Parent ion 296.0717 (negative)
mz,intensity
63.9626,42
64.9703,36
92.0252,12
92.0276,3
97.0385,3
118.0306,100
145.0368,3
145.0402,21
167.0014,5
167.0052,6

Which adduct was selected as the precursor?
[M-H]-
Formula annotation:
C12H15N3O4S
Ion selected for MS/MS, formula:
C12H14N3O4S-
Assign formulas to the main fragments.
167.0052 C7H5NO2S-; 118.0306 C7H4NO-; 64.9703 HO2S-; 63.9626 O2S-
Translate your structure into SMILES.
COc1ccc(CNS(=O)(=O)c2c(N)noc2C)cc1
MS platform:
Bruker timsTOF Pro 2
Which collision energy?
60 eV
Collision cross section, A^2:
167.5
